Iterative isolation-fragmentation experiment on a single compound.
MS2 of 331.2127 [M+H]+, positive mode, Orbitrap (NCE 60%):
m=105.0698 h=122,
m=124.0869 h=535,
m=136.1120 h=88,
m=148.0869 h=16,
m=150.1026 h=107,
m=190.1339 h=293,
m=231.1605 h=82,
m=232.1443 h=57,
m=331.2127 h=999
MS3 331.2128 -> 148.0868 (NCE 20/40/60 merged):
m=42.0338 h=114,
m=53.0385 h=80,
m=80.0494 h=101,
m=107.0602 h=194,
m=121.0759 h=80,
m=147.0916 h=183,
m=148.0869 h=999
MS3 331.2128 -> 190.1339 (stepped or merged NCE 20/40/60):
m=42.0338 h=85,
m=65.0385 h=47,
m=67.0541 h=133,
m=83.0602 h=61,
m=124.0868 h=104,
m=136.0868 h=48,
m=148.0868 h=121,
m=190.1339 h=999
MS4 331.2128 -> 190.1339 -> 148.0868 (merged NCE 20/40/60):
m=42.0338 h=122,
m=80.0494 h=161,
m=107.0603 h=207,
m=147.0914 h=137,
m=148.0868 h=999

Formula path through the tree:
C18H27N4O2+ -(C10H17NO2)-> C8H10N3+
C18H27N4O2+ -(C7H11NO2)-> C11H16N3+ -(C3H6)-> C8H10N3+
1. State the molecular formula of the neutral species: C18H26N4O2
2. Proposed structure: Cc1cc(N2C3CCC2CC2(C3)CN(C)C(=O)C(C)O2)nc(C)n1
